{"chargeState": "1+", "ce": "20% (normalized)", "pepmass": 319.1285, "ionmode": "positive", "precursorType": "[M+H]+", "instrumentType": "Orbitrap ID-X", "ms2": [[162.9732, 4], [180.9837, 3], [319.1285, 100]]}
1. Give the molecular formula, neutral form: C16H18N2O5
